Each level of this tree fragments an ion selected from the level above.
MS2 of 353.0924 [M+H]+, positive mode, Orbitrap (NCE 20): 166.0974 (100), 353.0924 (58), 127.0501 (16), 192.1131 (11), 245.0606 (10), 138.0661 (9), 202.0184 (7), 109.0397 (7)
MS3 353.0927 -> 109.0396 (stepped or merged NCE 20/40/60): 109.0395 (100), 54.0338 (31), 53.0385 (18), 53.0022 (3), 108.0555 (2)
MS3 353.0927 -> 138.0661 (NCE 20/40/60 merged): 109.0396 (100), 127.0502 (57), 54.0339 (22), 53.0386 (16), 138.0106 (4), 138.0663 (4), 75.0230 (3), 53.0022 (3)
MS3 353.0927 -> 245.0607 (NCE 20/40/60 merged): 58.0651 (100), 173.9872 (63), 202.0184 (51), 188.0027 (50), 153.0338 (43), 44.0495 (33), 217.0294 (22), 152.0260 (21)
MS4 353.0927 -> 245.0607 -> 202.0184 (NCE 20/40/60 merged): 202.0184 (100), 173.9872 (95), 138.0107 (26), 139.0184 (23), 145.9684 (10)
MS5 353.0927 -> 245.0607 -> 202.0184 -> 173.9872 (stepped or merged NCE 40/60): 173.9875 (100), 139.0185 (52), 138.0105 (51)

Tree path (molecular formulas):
C16H19Cl2N4O+ -(C11H14Cl2N2)-> C5H5N2O+
C16H19Cl2N4O+ -(C10H11Cl2N)-> C6H8N3O+
C16H19Cl2N4O+ -(C5H4N2O)-> C11H15Cl2N2+ -(C2H5N)-> C9H10Cl2N+ -(C2H4)-> C7H6Cl2N+
From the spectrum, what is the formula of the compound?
C16H18Cl2N4O
Top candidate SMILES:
Cc1cc(C(=O)N2CCCN(c3ccc(Cl)c(Cl)c3)CC2)n[nH]1
